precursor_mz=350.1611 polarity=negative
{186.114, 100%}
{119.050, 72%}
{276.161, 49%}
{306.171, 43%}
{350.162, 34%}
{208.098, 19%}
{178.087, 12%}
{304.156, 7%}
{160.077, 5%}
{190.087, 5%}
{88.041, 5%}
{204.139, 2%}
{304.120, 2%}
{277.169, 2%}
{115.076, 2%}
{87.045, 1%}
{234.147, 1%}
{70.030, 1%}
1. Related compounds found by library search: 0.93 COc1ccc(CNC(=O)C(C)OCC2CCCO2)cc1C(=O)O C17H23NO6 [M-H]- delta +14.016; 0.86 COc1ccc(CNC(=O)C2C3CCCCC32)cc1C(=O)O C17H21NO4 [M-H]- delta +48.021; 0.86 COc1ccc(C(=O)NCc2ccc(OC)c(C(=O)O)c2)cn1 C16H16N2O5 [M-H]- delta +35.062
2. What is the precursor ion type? [M-H]-
3. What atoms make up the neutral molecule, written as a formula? C18H25NO6
4. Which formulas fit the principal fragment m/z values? 306.171 C17H24NO4-; 276.161 C16H22NO3-; 208.098 C11H14NO3-; 186.114 C9H16NO3-; 119.050 C8H7O-
5. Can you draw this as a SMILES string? COc1ccc(CNC(=O)C(C)OCC2CCCCO2)cc1C(=O)O
6. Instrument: Bruker timsTOF Pro 2
7. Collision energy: 20 eV
8. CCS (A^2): 184.8
